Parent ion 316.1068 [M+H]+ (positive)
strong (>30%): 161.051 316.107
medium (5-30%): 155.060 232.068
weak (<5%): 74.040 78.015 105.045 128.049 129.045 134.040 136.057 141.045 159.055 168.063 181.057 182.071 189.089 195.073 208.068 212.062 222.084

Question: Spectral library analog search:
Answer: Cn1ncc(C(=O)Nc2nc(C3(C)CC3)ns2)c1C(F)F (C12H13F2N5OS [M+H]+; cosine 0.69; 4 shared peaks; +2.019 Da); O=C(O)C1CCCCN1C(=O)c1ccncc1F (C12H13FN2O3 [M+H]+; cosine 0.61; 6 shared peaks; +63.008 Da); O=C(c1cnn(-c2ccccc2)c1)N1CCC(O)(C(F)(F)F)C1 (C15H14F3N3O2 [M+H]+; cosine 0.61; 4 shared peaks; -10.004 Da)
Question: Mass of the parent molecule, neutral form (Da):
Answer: 315.0995
Question: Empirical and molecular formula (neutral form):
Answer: C14H13F4N3O
Question: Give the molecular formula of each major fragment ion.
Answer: 232.068 C12H8F2N3+; 208.068 C10H8F2N3+; 182.071 C11H8N3+; 181.057 C9H7F2N2+; 161.051 C9H6FN2+; 155.060 C10H7N2+
Question: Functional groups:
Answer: benzene ring, morpholine, pyrimidine
Question: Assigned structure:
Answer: FC(F)c1nc(N2CCOC(C(F)F)C2)c2ccccc2n1
Question: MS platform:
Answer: Orbitrap ID-X
Question: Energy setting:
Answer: merged NCE 20/60
